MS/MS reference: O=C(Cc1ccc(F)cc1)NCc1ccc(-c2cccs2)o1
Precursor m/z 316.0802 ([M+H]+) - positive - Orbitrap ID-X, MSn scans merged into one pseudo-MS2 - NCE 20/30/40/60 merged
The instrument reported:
n	m/z	Intensity	label
1	51.023	48	C4H3+
2	65.038	110	C5H5+
3	79.018	27	C5H3O+
4	82.995	33	C4H3S+
5	91.054	456	C7H7+
6	110.990	372
7	134.018	99	C8H6S+
8	135.026	150	C8H7S+
9	163.021	1000	C9H7OS+
